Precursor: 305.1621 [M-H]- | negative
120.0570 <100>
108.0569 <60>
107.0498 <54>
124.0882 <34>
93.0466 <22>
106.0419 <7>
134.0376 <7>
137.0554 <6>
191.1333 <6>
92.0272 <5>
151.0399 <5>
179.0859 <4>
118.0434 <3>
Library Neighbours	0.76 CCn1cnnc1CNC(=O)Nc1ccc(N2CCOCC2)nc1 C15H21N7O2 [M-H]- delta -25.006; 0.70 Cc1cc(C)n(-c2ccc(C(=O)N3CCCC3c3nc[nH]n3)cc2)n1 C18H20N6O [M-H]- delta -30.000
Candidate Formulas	C15H22N4O3 (+0.6 ppm), C12H23FN4O4 (-3.1 ppm), C10H23ClN8O (+3.4 ppm), C10H22F4N4O2 (+4.9 ppm), C13H19FN8 (-7.5 ppm); 16 CHNOPSFCl formulas within 10 ppm
Formula	C15H22N4O3
Fragments	124.0882 C6H10N3-, 120.0570 C6H6N3-, 108.0569 C5H6N3-, 107.0498 C7H7O-, 93.0466 C5H5N2-
Smiles	CCOC(=O)c1cnc(NCC2CCN(C(C)=O)C2)nc1C
Instrument	Bruker timsTOF Pro 2
Collision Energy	60 eV
Ccs	183.2
